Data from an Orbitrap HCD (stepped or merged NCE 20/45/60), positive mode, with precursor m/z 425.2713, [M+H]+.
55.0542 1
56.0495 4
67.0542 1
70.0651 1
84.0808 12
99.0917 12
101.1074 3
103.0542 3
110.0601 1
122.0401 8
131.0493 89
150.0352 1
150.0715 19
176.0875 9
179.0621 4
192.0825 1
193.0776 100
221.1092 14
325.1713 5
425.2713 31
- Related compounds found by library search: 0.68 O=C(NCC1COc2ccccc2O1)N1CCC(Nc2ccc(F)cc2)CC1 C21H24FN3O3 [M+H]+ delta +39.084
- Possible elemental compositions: C25H33FN4O (+0.4 ppm), C18H41N4O3PS (+0.8 ppm), C22H34F2N4O2 (-2.3 ppm), C20H42ClN2O3P (+4.4 ppm), C19H35F3N4O3 (-5.0 ppm); 31 CHNOPSFCl formulas within 5 ppm
- Best-fit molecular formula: C25H33FN4O
- Are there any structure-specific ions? 84.0808 = tetrahydropyridinium (piperidine type)
- Candidate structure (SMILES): CC1CN(Cc2ccc(CC(=O)N3CCC(Nc4cccc(F)c4)CC3)cc2)CCN1
- Identify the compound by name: Camicinal
